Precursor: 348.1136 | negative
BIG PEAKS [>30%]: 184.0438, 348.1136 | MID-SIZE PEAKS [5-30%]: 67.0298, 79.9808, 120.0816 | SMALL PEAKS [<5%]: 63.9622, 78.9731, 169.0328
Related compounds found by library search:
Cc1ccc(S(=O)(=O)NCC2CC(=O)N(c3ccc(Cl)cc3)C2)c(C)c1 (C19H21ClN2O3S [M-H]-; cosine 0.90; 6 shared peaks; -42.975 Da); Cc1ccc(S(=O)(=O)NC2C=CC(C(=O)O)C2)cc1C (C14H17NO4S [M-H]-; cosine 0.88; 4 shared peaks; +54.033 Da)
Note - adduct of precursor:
[M-H]-
Predicted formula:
C15H19N5O3S
Interpreted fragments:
184.0438 C8H10NO2S-, 79.9808 H2NO2S-, 78.9731 HNO2S-
Inferred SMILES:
Cc1ccc(S(=O)(=O)NCc2nnc3n2CCN(C)C3=O)c(C)c1
Which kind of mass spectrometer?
Orbitrap ID-X
Which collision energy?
merged NCE 20/45/60
